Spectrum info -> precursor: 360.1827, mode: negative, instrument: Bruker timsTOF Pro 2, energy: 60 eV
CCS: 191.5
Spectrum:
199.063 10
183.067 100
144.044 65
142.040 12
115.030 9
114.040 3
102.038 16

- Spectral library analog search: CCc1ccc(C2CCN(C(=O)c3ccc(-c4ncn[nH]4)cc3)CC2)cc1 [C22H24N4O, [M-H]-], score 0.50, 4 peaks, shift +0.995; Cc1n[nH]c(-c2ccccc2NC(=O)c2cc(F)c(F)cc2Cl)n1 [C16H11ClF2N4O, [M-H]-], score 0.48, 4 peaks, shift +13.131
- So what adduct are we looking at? [M-H]-
- What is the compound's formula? C21H23N5O
- Annotate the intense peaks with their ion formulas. 183.067 C10H7N4-
- functional_groups: alcohol; benzene ring; pyrimidine
- Propose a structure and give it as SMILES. Cc1nc2c3ccccc3nc(N(Cc3ccccc3)CC(C)(C)O)n2n1
